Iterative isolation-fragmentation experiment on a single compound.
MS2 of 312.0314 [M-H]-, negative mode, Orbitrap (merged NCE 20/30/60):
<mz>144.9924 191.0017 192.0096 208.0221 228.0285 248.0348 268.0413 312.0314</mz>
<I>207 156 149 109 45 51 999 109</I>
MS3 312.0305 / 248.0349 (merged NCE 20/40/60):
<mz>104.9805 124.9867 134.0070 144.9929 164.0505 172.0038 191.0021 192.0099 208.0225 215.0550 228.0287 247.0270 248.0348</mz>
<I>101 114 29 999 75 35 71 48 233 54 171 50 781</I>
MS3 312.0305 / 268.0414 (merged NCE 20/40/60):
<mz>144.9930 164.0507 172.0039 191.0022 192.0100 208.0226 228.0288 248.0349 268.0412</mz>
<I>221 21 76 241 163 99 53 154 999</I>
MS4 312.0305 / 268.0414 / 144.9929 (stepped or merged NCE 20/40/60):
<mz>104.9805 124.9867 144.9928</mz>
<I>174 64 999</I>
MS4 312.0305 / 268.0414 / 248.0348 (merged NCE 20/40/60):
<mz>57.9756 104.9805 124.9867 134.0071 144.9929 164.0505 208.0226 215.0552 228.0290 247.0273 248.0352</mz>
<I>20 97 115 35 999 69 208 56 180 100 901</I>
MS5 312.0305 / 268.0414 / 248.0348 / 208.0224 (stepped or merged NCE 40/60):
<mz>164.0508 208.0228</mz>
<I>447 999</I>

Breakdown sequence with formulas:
C14H9F3NO2S-, minus CHFO2 gives C13H8F2NS-
C14H9F3NO2S-, minus CO2 gives C13H9F3NS-, minus FH gives C13H8F2NS-, minus F2H2 gives C13H6NS-
formula	C14H10F3NO2S
name	2-{[2-amino-4-(trifluoromethyl)phenyl]sulfanyl}benzoic acid
smiles	Nc1cc(C(F)(F)F)ccc1Sc1ccccc1C(=O)O
